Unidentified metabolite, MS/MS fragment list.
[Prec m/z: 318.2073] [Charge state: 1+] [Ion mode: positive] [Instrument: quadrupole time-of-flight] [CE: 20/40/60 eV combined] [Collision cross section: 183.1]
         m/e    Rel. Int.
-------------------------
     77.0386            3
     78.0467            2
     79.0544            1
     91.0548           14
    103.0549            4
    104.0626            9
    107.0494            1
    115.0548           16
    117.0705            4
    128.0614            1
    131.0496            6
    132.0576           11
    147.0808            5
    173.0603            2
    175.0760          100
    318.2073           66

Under [M+H]+, neutral M equals 318.2073 - 1.0073 = 317.2000 Da.
Considering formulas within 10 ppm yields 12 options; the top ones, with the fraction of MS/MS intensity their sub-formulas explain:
C19H27NO3 +2.9 ppm, 99%
C9H25F2N7O3 +4.2 ppm, 58%
C17H24FN5 -4.9 ppm, 29%
C14H28ClN5O +5.6 ppm, 59%
C13H28N5O2P +6.2 ppm, 22%
In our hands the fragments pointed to C19H27NO3: +2.9 ppm, RDBE 7.
Top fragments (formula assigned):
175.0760 C11H11O2+, loss of C8H17NO
147.0808 C10H11O+, loss of C9H17NO2
132.0576 C9H8O+, loss of C10H20NO2
131.0496 C9H7O+, loss of C10H21NO2
115.0548 C9H7+, loss of C10H21NO3
104.0626 C8H8+, loss of C11H20NO3
91.0548 C7H7+, loss of C12H21NO3; benzyl/tropylium
Assign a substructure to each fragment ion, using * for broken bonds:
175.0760 *C(=O)c1ccc(OC)c(C2CC2)c1
147.0808 *c1ccc(OC)c(C2CC2)c1
132.0576 *Oc1ccc(*)cc1C1CC1
131.0496 *Oc1ccc(*)cc1C1CC1
Confirmed: CCCC1(CO)CCN(C(=O)c2ccc(OC)c(C3CC3)c2)C1 (C19H27NO3).
